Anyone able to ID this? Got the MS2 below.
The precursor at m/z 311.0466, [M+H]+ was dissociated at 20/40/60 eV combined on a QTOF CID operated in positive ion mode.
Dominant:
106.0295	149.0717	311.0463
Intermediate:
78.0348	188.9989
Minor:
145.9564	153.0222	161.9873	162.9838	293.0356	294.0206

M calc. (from [M+H]+): 311.0466 - 1.0073 = 310.0393 Da
formula_candidates=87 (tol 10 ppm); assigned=C13H12Cl2N4O; error=+1.6 ppm; rdbe=9
Diagnostic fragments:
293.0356 C13H11Cl2N4+, loss of water (H2O)
188.9989 C7H7Cl2N2+, loss of C6H6N2O
149.0717 C8H9N2O+, loss of C5H4Cl2N2
106.0295 C6H4NO+, loss of C7H9Cl2N3
78.0348 C5H4N+, loss of C8H9Cl2N3O
Record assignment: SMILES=O=C(NCCNc1ncc(Cl)cc1Cl)c1cccnc1; formula=C13H12Cl2N4O
